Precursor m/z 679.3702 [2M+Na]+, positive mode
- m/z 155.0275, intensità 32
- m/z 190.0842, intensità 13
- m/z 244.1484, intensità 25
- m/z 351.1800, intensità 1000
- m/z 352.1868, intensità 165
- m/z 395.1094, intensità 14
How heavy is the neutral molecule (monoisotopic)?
328.1899
Composition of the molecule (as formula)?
C18H24N4O2
SMILES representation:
CCC1(CNC(=O)c2c(C)nn(C)c2N)OCCc2ccccc21
Which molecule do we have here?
5-amino-N-[(1-ethyl-3,4-dihydro-1H-2-benzopyran-1-yl)methyl]-1,3-dimethyl-1H-pyrazole-4-carboxamide
Instrument:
Bruker timsTOF Pro 2
Which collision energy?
60 eV
Collision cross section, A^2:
243.4
